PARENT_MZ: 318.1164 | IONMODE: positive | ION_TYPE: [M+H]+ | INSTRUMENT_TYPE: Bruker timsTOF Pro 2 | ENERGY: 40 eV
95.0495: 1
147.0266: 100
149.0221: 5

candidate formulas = C17H19NO3S (+1.8 ppm), C12H26Cl2NO2P (+4.1 ppm), C10H24NO6PS (+9.2 ppm); 49 CHNOPSFCl formulas within 10 ppm
formula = C17H19NO3S
groups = carboxylic acid, amide, benzene ring, thiophene
name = rac-(1R,3S)-3-{[(1-benzothiophen-3-yl)methyl](methyl)carbamoyl}cyclopentane-1-carboxylic acid
smiles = CN(Cc1csc2ccccc12)C(=O)C1CCC(C(=O)O)C1
